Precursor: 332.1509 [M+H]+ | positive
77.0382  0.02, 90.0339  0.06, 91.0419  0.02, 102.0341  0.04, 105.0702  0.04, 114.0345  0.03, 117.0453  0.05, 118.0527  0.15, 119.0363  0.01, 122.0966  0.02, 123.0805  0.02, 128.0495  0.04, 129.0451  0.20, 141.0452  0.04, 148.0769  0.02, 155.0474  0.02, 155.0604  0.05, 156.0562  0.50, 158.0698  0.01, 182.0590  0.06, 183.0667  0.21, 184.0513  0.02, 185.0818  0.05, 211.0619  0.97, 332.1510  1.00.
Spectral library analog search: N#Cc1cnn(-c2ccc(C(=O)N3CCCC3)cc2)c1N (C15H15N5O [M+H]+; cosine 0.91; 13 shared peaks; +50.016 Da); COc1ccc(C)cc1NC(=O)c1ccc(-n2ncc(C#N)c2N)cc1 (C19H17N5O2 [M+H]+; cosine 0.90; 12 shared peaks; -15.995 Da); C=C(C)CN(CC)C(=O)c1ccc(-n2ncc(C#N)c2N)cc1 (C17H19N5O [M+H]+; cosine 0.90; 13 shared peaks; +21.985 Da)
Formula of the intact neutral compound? C19H17N5O
Sum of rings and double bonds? 14
Enter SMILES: Cc1cc(C)cc(NC(=O)c2ccc(-n3ncc(C#N)c3N)cc2)c1
MS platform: Bruker timsTOF Pro 2
Energy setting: 20/40/60 eV combined
CCS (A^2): 192.5
